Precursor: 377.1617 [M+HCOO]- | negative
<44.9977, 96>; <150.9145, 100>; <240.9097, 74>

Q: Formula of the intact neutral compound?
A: C20H20N4O
Q: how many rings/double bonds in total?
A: 13
Q: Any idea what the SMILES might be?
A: Cc1ccc(-c2nc3n(C)c4ccccc4n3c2CCC(N)=O)cc1
Q: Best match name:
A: 3-[9-methyl-2-(4-methylphenyl)-9H-imidazo[1,2-a]benzimidazol-3-yl]propanamide
Q: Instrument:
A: Orbitrap ID-X
Q: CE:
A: NCE 15/20/60 merged
